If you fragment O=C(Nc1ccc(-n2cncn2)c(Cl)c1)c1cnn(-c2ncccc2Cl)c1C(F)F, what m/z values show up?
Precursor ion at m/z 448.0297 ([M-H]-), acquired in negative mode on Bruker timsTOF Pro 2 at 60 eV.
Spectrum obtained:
127.0063 / 100; 91.0300 / 76; 188.0021 / 67 "C9H3ClN3-"; 100.0000 / 41 "C4F2N-"; 191.9973 / 26; 152.0253 / 25; 193.0280 / 23; 218.0167 / 22 "C10H2F2N3O-"; 115.0299 / 22; 176.0017 / 20 "C8H3ClN3-"; 297.0289 / 17; 208.0084 / 12 "C9H4ClFN3-"; 151.0064 / 11; 172.0313 / 10 "C9H3FN3-"; 157.0519 / 7 "C8H5N4-"; 156.0197 / 5; 317.0376 / 4 "C13H7ClFN6O-"; 325.9991 / 3; 338.9831 / 3 "C16H5Cl2N4O-"
